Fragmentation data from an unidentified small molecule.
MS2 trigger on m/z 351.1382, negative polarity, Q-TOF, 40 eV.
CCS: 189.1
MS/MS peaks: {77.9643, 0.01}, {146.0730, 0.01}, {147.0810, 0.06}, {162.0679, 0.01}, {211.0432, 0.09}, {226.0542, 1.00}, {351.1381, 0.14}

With [M-H]- as the ion type, we get M = 351.1382 + 1.0073 = 352.1455.
Of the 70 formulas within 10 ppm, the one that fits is C17H24N2O4S (-0.6 ppm, RDBE 7).
Can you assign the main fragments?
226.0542 C10H12NO3S-, loss of C7H11NO
211.0432 C10H11O3S-, loss of C7H12N2O
147.0810 C10H11O-, loss of C7H12N2O3S
The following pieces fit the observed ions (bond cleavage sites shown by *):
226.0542 *NS(=O)(=O)c1ccc2c(c1)CC(C)(C)O2
211.0432 *S(=O)(=O)c1ccc2c(c1)CC(C)(C)O2
147.0810 *c1ccc2c(c1)CC(C)(C)O2
Note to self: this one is CC1(C)Cc2cc(S(=O)(=O)NC3CCC(=O)NC3(C)C)ccc2O1, C17H24N2O4S.
